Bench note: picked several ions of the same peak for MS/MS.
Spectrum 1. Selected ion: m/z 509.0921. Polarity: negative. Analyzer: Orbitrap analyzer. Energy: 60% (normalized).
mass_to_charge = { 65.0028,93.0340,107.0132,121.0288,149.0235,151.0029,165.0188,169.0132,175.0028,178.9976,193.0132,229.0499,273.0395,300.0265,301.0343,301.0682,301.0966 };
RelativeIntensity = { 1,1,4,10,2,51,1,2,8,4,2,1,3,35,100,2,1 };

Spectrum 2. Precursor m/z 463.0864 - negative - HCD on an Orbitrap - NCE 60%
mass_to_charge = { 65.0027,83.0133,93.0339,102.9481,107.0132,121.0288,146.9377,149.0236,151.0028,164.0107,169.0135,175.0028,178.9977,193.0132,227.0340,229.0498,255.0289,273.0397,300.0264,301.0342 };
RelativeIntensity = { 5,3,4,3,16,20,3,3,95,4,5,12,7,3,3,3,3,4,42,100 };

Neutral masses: 464.0939 from 509.0921 as [M+HCOO]-, 464.0937 from 463.0864 as [M-H]-.
Formula: C21H20O12
Fragments: from the [M-H]- precursor, 301.0342 C15H9O7-, 300.0264 C15H8O7-, 175.0028 C9H3O4-, 151.0028 C7H3O4-, 107.0132 C6H3O2-
Smiles: O=c1c(O)c(-c2ccc(O)c(O)c2)oc2cc(OC3OC(CO)C(O)C(O)C3O)cc(O)c12
Name: Quercimeritrin
Reported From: Salix purpurea, Salix pentandroides and others
